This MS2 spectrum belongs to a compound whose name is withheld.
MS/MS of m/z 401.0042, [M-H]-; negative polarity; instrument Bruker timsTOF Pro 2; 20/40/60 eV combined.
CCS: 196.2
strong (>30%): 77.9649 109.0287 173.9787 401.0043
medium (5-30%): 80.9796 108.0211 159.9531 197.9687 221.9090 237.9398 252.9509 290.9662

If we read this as [M-H]-, the neutral should be 401.0042 + 1.0073 = 402.0115 Da.
Taking C15H15ClN2O5S2 from the 268 candidates at 10 ppm (+1.0 ppm error, RDBE 9).
Going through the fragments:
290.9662 C9H8ClN2O3S2-, loss of C6H6O2
252.9509 C6H6ClN2O3S2-, loss of C9H8O2
237.9398 C6H5ClNO3S2-, loss of C9H9NO2
221.9090 C5HClNO3S2-, loss of C10H13NO2
173.9787 C6H5ClNOS-, loss of C9H9NO4S
109.0287 C6H5O2-, loss of C9H9ClN2O3S2
77.9649 NO2S-, loss of C15H14ClNO3S
Assign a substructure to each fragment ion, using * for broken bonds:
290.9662 *CC(*)CN(C)C(=O)c1cc(Cl)sc1S(N)(=O)=O
252.9509 *N(C)C(=O)c1cc(Cl)sc1S(N)(=O)=O
237.9398 *N(C)C(=O)c1cc(Cl)sc1S(*)(=O)=O
221.9090 *C(=O)c1cc(Cl)sc1S(N)(=O)=O
Match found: C15H15ClN2O5S2 / CN(CC1COc2ccccc2O1)C(=O)c1cc(Cl)sc1S(N)(=O)=O
